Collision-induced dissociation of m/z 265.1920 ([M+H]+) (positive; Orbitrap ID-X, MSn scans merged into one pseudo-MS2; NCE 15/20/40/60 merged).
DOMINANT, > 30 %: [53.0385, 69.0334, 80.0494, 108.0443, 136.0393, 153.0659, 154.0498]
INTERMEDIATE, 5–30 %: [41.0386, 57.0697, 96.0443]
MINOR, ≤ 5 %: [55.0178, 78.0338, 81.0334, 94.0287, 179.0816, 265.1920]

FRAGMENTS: 153.0659 C7H9N2O2+, 136.0393 C7H6NO2+, 108.0443 C6H6NO+, 69.0334 C4H5O+, 53.0385 C4H5+
DIAGNOSTIC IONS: 57.0697 = butyl cation
FORMULA: C15H24N2O2
SMILES: CC(C)(C)CC(C)(C)NC(=O)c1ncoc1C1CC1
